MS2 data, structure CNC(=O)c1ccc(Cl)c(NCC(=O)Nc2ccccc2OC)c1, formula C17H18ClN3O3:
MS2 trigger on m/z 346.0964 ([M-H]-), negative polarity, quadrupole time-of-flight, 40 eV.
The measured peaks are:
**tall [>30%]** 107.0382	134.0247 [C7H4NO2-]
**medium [5-30%]** 108.0458 [C6H6NO-]	122.0608 [C7H8NO-]	130.0301 [C8H4NO-]	138.0111 [C7H5ClN-]	166.0083 [C8H5ClNO-]	172.0283	187.0507 [C10H7N2O2-]
**short [<5%]** 128.0368	140.0261	195.0321 [C9H8ClN2O-]
Collision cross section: 177.8
